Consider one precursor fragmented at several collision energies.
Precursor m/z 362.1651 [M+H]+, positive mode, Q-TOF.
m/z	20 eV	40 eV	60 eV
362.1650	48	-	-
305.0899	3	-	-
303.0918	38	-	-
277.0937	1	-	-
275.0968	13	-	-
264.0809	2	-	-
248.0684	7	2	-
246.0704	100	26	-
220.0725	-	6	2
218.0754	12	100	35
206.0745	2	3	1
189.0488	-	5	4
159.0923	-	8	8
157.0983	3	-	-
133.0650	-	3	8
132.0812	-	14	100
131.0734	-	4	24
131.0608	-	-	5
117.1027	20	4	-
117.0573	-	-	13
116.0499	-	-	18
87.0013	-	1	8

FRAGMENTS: 303.0918 C14H15N4O2S+; 275.0968 C13H15N4OS+; 246.0704 C12H12N3OS+; 218.0754 C11H12N3S+; 117.1027 C5H13N2O+
FORMULA: C17H23N5O2S
SMILES: CCc1ccc(-c2nc(SCC(=O)NCC(=O)NC(C)C)n[nH]2)cc1
NAME: 2-(2-{[5-(4-ethylphenyl)-1H-1,2,4-triazol-3-yl]sulfanyl}acetamido)-N-(propan-2-yl)acetamide
